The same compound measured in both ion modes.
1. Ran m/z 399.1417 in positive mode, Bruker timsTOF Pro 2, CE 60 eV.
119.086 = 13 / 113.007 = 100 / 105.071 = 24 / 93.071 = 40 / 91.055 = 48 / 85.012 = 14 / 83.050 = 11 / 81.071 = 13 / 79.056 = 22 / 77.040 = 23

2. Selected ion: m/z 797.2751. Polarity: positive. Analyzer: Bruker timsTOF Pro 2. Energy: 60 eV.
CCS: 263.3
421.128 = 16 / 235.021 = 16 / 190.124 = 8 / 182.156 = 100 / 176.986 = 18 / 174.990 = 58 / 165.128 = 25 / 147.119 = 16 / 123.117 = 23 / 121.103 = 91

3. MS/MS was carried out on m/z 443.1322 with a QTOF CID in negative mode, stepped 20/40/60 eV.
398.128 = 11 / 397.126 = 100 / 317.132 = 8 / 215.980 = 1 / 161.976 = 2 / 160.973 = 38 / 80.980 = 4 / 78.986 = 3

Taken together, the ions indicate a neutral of 398.1344 from 399.1417 as [M+H]+; 398.1339 from 797.2751 as [2M+H]+; 398.1340 from 443.1322 as [M+HCOO]-.
FORMULA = C18H26N2O4S2
FRAGMENTS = from the [M+H]+ precursor, 105.071 C8H9+; 93.071 C7H9+; 91.055 C7H7+; 79.056 C6H7+; 77.040 C6H5+
SMILES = CS(=O)(=O)c1ccc(CNC(=O)N2CC3(CCC3)C2C2CCOCC2)s1
NAME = N-[(5-methanesulfonylthiophen-2-yl)methyl]-1-(oxan-4-yl)-2-azaspiro[3.3]heptane-2-carboxamide
